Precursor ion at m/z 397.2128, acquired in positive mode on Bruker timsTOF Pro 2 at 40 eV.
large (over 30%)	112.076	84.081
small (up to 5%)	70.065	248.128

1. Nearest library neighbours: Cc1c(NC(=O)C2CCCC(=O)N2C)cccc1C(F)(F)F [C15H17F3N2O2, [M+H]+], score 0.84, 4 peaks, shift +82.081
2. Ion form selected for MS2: [M+H]+
3. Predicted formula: C23H28N2O4
4. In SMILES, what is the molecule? COc1cc(CNC2c3ccccc3CC2O)ccc1OCC(=O)N1CCCC1
